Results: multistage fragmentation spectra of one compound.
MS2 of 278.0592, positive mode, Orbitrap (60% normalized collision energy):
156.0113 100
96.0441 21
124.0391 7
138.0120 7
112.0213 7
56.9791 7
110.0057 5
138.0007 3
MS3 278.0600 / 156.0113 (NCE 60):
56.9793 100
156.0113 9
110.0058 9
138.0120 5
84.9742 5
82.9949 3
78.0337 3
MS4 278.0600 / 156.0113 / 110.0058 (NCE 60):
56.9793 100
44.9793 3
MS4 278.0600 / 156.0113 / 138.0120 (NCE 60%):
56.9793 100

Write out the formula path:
C12H12N3O3S+, minus C6H6N2O gives C6H6NO2S+, minus CH2O2 gives C5H4NS+
Adduct	[M+H]+
Formula	C12H11N3O3S
Smiles	O=C(O)c1csc(CCNC(=O)c2ccccn2)n1
